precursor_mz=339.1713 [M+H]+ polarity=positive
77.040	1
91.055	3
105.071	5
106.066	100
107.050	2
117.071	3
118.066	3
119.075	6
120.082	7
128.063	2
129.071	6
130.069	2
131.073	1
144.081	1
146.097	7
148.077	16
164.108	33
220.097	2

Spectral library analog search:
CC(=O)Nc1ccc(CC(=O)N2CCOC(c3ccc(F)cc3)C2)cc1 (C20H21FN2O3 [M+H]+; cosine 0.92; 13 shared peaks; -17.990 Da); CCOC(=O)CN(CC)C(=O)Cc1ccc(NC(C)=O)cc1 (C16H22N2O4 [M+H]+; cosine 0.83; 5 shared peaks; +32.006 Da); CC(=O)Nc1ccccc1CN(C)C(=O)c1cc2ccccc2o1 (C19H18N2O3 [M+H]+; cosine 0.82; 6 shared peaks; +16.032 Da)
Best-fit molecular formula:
C20H22N2O3
MS2 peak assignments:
164.108 C10H14NO+; 148.077 C9H10NO+; 146.097 C10H12N+; 120.082 C8H10N+; 106.066 C7H8N+
Candidate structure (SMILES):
CC(=O)Nc1ccc(CC(=O)N2CCOC(c3ccccc3)C2)cc1
Instrument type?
Bruker timsTOF Pro 2
Energy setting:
40 eV
CCS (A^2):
190.1
